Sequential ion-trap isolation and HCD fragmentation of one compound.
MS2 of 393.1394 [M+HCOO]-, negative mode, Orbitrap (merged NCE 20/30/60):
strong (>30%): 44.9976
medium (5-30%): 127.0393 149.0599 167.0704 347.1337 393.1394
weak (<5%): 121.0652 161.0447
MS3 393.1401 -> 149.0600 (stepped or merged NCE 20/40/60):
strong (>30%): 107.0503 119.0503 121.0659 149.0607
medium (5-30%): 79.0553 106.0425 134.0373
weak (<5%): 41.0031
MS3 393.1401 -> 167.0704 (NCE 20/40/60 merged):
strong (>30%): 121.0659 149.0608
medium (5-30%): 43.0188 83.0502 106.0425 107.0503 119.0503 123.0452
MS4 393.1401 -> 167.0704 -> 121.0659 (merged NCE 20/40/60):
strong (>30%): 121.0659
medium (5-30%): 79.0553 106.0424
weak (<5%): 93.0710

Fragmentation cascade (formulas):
C16H25O11- -(C7H16O9)-> C9H9O2-
C16H25O11- -(C7H14O8)-> C9H11O3- -(CH2O2)-> C8H9O-
Empirical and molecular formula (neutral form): C15H24O9
Classification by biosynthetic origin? Terpenoids > Monoterpenoids > Iridoids monoterpenoids
Annotation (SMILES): CC1(O)CC(O)C2C=COC(OC3OC(CO)C(O)C(O)C3O)C21
Annotated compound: Ajugol
